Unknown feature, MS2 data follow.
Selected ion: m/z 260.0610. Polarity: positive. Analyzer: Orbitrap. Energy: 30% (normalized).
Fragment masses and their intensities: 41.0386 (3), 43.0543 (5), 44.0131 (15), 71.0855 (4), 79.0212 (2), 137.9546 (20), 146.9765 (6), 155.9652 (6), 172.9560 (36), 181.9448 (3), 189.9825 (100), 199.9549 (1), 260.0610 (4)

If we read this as [M+H]+, the neutral should be 260.0610 - 1.0073 = 259.0537 Da.
At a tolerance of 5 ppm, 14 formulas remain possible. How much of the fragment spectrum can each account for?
C6H12F2N3O4P +1.4 ppm, 31%
C12H15Cl2NO +2.5 ppm, 84%
C11H15ClNO2P +3.2 ppm, 84%
C7H14FNO6S +4.4 ppm, 67%
Coverage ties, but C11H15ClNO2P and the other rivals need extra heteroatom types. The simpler C12H15Cl2NO is right (+2.5 ppm; RDBE 5).
Fragment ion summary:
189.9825 C7H6Cl2NO+, loss of C5H10
172.9560 C7H3Cl2O+, loss of C5H13N
146.9765 C6H5Cl2+, loss of C6H11NO
44.0131 CH2NO+, loss of C11H14Cl2
43.0543 C3H7+, loss of C9H9Cl2NO
Matched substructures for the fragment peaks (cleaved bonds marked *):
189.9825 *NC(=O)c1ccc(Cl)c(Cl)c1
172.9560 *C(=O)c1ccc(Cl)c(Cl)c1
146.9765 *c1ccc(Cl)c(Cl)c1
Any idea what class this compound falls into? Benzene and substituted derivatives / Benzoic acids and derivatives
Annotation: CCCC(C)NC(=O)c1ccc(Cl)c(Cl)c1, C12H15Cl2NO
Without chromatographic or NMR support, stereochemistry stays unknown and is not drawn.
